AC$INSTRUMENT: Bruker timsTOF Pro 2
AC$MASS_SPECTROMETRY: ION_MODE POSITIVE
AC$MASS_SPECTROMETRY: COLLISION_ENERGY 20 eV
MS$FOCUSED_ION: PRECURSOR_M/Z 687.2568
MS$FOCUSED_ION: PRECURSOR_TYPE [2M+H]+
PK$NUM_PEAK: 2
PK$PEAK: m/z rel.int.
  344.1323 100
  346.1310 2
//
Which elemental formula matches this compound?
C19H21NO3S
Assigned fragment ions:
344.1323 C19H22NO3S+
